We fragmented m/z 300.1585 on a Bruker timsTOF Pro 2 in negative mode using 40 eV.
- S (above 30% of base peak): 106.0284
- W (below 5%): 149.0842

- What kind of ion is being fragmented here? [M-H]-
- Monoisotopic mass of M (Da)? 301.1651
- Formulas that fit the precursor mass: C14H19N7O (+2.2 ppm), C14H27N3S2 (+3.8 ppm), C9H19F4N7 (+6.5 ppm), C11H25F2N3O2S (+7.4 ppm); 21 CHNOPSFCl formulas within 10 ppm
- Which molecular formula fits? C14H19N7O
- Precursor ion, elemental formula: C14H18N7O-
- SMILES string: CC(NC(=O)Nc1nn(C(C)C)cc1C#N)c1cnn(C)c1
- Name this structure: 3-[4-cyano-1-(propan-2-yl)-1H-pyrazol-3-yl]-1-[1-(1-methyl-1H-pyrazol-4-yl)ethyl]urea
